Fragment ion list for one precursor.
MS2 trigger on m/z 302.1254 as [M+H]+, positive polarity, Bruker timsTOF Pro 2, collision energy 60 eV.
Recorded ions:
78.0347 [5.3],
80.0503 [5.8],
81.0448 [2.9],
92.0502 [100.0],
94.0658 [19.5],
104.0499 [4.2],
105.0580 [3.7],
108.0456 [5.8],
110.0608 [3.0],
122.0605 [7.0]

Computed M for [M+H]+: 302.1254 - 1.0073 = 301.1181
Taking C14H15N5O3 from the 33 candidates at 10 ppm (+2.1 ppm error, RDBE 10).
Interpreting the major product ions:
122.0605 C7H8NO+, loss of C7H8N4O2
108.0456 C6H6NO+, loss of C8H10N4O2
94.0658 C6H8N+, loss of C8H8N4O3
92.0502 C6H6N+, loss of C8H10N4O3
80.0503 C5H6N+, loss of C9H10N4O3
Fragment-to-structure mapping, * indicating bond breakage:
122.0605 *Cc1cccnc1OC
108.0456 *c1cccnc1OC
94.0658 *Cc1cccnc1*
92.0502 *Cc1cccnc1*
The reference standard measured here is 7-[(2-methoxypyridin-3-yl)methyl]-1,3-dimethyl-2,3,6,7-tetrahydro-1H-purine-2,6-dione, C14H15N5O3, COc1ncccc1Cn1cnc2c1c(=O)n(C)c(=O)n2C.
